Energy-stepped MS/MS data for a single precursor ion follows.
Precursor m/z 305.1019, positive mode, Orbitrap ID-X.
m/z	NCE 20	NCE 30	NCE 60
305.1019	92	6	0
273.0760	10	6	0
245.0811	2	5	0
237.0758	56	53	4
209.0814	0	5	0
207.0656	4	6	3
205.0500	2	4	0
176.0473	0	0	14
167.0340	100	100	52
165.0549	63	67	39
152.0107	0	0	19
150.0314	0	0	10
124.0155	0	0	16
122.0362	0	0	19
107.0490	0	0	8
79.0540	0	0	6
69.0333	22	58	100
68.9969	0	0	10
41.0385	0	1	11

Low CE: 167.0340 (C8H7O4+) most intense. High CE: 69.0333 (C4H5O+) most intense.
Adduct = [M+H]+
Fragments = 237.0758 C12H13O5+, 176.0473 C10H8O3+, 167.0340 C8H7O4+, 165.0549 C9H9O3+, 152.0107 C7H4O4+, 150.0314 C8H6O3+, 124.0155 C6H4O3+, 122.0362 C7H6O2+
Formula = C16H16O6
Class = Organoheterocyclic compounds > Benzofurans
Smiles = COC1=CC(=O)CC(C)C12Oc1cc(OC)cc(O)c1C2=O
